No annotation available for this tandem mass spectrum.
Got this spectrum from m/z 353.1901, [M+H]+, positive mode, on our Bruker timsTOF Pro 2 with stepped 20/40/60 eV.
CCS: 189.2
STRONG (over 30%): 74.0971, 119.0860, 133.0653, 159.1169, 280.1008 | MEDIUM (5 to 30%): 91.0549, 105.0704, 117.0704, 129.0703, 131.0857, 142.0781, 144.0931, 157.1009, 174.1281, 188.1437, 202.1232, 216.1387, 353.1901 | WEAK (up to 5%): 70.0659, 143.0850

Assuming [M+H]+, subtracting the adduct gives 353.1901 - 1.0073 = 352.1828 Da for the neutral.
Elemental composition C18H28N2O3S (+2.2 ppm, RDBE 6), picked from 46 formulas within 10 ppm.
Consistent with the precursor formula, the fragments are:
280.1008 C14H18NO3S+, loss of diethylamine (C4H11N)
188.1437 C13H18N+, loss of C5H11NO3S
159.1169 C12H15+, loss of C6H14N2O3S
119.0860 C9H11+, loss of C9H18N2O3S
74.0971 C4H12N+, loss of C14H17NO3S
Spectrum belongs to 2-[3-(2,4-dimethylphenyl)pyrrolidin-1-yl]-N,N-diethyl-2-oxoethane-1-sulfonamide (C18H28N2O3S); structure given as CCN(CC)S(=O)(=O)CC(=O)N1CCC(c2ccc(C)cc2C)C1.
